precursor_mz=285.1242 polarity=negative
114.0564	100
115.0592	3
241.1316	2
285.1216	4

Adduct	[M-H-H2O]-
Formula	C16H20N2O4
Fragments	114.0564 C5H8NO2-
Smiles	CC1CCC(C(=O)O)CN1C(=O)CNC(=O)c1ccccc1
Name	6-methyl-1-[2-(phenylformamido)acetyl]piperidine-3-carboxylic acid
Instrument	Bruker timsTOF Pro 2
Collision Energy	20 eV
Ccs	177.3
